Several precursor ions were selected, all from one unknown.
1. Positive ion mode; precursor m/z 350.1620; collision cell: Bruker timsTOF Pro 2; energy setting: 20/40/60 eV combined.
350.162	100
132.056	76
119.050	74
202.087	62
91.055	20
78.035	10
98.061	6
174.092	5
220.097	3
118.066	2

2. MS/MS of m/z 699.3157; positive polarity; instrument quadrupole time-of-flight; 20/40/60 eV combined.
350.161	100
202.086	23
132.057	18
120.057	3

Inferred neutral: 349.1547 from 350.1620 as [M+H]+; 349.1542 from 699.3157 as [2M+H]+
FORMULA: C19H19N5O2
FRAGMENTS: from the [M+H]+ precursor, 202.087 C12H12NO2+, 132.056 C7H6N3+, 119.050 C8H7O+, 91.055 C7H7+, 78.035 C5H4N+
SMILES: O=C(NCc1nnc2ccccn12)c1cccc(CN2CCCC2=O)c1
